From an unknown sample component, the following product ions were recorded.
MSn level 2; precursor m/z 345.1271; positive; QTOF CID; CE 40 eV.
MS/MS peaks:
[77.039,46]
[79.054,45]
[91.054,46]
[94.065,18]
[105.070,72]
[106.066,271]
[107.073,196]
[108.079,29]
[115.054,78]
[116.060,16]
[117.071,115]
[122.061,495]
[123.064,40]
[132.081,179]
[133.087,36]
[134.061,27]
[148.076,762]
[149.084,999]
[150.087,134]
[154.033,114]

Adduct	[M+H]+
Formula	C18H20N2O3S
Smiles	c1cccc(C2CC2NS(=O)(=O)c2ccc(N(C)C(C)=O)cc2)c1
